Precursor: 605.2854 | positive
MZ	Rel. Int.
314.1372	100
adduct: [2M+Na]+
neutral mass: 291.1471
formula: C16H21NO4
fragments: 314.1372 C16H21NNaO4+
groups: carboxylic acid, amide, benzene ring, pyrrolidine
smiles: CCOc1ccc(CCC(=O)N2CCCC2C(=O)O)cc1
instrument: Bruker timsTOF Pro 2
collision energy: 40 eV
ccs: 224.3
